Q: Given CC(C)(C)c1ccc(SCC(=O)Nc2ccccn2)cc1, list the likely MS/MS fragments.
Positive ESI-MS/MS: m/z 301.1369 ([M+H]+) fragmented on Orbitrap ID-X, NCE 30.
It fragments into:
{"mz_values": [57.0695,95.0598,123.0257,135.0547,179.0884,227.0632,283.1258,301.1367],
 "intensity_values": [4,100,5,21,6,3,3,27]}
